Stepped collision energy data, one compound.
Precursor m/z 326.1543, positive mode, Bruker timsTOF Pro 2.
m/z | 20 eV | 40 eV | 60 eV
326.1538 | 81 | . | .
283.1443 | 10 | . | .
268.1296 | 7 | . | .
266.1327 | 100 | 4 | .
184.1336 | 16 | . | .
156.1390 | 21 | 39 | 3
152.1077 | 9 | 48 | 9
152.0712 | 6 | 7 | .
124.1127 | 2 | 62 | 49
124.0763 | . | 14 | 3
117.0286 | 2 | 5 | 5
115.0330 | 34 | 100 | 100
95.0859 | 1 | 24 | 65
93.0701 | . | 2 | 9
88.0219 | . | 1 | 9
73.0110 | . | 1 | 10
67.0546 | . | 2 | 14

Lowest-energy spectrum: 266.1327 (C13H20N3OS+) on top. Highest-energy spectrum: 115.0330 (C4H7N2S+) on top.
ADDUCT	[M+H]+
FRAGMENTS	266.1327 C13H20N3OS+, 184.1336 C10H18NO2+, 156.1390 C9H18NO+, 152.1077 C9H14NO+, 124.1127 C8H14N+, 124.0763 C7H10NO+, 115.0330 C4H7N2S+, 95.0859 C7H11+
FORMULA	C15H23N3O3S
SMILES	COC(=O)C1(NCC(=O)Nc2nc(C)cs2)CCC(C)CC1
